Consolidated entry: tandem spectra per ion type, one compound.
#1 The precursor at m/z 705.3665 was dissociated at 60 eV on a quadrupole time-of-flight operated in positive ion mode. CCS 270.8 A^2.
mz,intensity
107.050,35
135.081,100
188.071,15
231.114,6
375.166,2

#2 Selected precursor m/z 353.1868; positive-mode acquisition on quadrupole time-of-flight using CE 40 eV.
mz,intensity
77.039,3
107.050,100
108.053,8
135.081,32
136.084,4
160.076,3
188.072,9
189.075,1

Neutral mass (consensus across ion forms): 352.1796 from 705.3665 as [2M+H]+, 352.1795 from 353.1868 as [M+H]+
Question: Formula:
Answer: C21H24N2O3
Question: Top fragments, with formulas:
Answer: from the [M+H]+ precursor, 188.072 C11H10NO2+, 135.081 C9H11O+, 107.050 C7H7O+, 77.039 C6H5+
Question: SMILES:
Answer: CCOc1ccc(CN(C)C(=O)c2cccc(N3CCCC3=O)c2)cc1
